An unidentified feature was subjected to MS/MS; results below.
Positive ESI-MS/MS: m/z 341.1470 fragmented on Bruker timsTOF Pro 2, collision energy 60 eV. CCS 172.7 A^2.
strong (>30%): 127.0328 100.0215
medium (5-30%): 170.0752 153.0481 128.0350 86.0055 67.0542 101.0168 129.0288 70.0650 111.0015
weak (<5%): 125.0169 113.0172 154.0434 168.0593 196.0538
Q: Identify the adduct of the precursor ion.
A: [M+H]+
Q: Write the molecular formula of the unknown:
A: C15H24N4OS2
Q: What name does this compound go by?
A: N-[3-(ethylsulfanyl)cyclopentyl]-4-(1,3-thiazol-2-yl)piperazine-1-carboxamide
Q: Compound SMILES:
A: CCSC1CCC(NC(=O)N2CCN(c3nccs3)CC2)C1
